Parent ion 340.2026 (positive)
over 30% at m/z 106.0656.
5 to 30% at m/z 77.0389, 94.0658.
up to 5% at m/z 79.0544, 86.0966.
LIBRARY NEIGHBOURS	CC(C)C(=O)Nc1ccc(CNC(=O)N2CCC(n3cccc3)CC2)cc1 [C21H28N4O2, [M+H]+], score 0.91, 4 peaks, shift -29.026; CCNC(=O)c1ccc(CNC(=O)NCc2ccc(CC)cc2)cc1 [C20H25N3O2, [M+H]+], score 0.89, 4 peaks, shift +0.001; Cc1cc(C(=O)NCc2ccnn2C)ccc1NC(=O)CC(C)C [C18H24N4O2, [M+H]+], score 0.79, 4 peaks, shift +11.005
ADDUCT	[M+H]+
NEUTRAL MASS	339.1947
CANDIDATE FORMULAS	C14H31Cl2N5 (-1.0 ppm), C20H25N3O2 (+1.9 ppm), C13H30FN5S2 (+7.8 ppm), C15H23F2N7 (-8.8 ppm); 29 CHNOPSFCl formulas within 10 ppm
FORMULA	C20H25N3O2
DIAGNOSTIC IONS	77.0389 = phenyl
SMILES	C(C)(C)CN(CC(=O)Nc1ccccc1)CC(=O)Nc1ccccc1
INSTRUMENT	Bruker timsTOF Pro 2
COLLISION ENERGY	60 eV
CCS	189.7
